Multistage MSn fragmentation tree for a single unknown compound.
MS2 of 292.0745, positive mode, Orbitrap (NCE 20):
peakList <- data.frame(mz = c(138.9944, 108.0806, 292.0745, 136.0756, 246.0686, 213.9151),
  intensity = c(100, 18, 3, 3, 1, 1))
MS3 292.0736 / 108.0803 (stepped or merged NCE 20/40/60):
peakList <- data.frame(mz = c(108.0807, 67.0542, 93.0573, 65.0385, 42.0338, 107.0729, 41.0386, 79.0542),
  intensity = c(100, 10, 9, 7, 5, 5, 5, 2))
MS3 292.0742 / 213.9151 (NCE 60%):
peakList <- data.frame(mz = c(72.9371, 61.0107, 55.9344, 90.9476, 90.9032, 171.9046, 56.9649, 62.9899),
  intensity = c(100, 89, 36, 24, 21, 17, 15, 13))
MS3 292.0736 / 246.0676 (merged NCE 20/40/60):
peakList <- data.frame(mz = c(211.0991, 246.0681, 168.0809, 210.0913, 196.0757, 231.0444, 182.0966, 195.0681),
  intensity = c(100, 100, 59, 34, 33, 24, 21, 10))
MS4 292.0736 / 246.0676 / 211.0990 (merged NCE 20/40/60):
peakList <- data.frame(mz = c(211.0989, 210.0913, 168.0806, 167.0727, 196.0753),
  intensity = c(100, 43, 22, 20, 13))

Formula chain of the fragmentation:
C15H15ClNO3+, minus C8H5ClO3 gives C7H10N+
C15H15ClNO3+, minus CH2O2 gives C14H13ClNO+, minus Cl gives C14H13NO+
Question: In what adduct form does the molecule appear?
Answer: [M+H]+
Question: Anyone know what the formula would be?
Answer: C15H14ClNO3
Question: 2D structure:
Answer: Cc1cc(CC(=O)O)n(C)c1C(=O)c1ccc(Cl)cc1
Question: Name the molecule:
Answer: zomepirac
